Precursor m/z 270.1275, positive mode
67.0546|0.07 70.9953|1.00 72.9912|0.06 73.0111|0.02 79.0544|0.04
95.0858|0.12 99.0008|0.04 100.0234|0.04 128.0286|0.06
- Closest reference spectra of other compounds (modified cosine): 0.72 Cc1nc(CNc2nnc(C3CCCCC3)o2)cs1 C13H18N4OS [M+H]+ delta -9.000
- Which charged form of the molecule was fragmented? [M+H]+
- Molecule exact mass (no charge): 269.1198
- So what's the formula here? C12H19N3O2S
- Ring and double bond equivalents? 5
- Assigned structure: COC(=O)C1(CNCc2csnn2)CCCCC1
- Exam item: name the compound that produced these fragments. methyl 1-({[(1,2,3-thiadiazol-4-yl)methyl]amino}methyl)cyclohexane-1-carboxylate
- Which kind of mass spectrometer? Bruker timsTOF Pro 2
- Collision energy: 60 eV
- CCS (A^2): 161.7
